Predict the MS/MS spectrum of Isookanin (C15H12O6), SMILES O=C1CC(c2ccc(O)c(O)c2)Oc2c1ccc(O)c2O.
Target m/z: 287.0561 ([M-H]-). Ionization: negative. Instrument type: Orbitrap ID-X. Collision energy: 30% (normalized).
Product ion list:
107.013	2	C6H3O2-
135.044	100	C8H7O2-
151.003	42	C7H3O4-
169.013	38
269.044	5	C15H9O5-
287.055	8	C15H11O6-
